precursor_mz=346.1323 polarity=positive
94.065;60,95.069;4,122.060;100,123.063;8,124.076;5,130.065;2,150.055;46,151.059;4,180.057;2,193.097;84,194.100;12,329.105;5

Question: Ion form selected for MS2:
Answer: [M+H]+
Question: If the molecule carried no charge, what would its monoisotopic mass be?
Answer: 345.1244
Question: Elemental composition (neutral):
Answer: C18H20ClN3O2
Question: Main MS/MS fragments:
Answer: 329.105 C18H18ClN2O2+, 193.097 C10H13N2O2+, 150.055 C8H8NO2+, 124.076 C7H10NO+, 122.060 C7H8NO+, 94.065 C6H8N+
Question: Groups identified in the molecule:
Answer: amide, secondary amine, benzene ring, piperazine, aryl chloride
Question: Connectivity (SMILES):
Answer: Cc1nc(C2CC2)oc1C(=O)N1CCNCC1c1cccc(Cl)c1
Question: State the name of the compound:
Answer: 2-(3-chlorophenyl)-1-(2-cyclopropyl-4-methyl-1,3-oxazole-5-carbonyl)piperazine
Question: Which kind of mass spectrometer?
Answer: Bruker timsTOF Pro 2
Question: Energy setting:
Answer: 40 eV
Question: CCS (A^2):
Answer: 190.1
